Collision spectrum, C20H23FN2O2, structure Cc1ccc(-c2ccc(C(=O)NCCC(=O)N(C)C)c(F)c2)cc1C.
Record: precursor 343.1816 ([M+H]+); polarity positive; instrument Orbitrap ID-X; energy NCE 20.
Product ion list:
46.0651 3 C2H8N+
100.0756 7 C5H10NO+
227.0869 50 C15H12FO+
256.1129 3 C16H15FNO+
298.1238 100 C18H17FNO2+
343.1816 5 C20H24FN2O2+
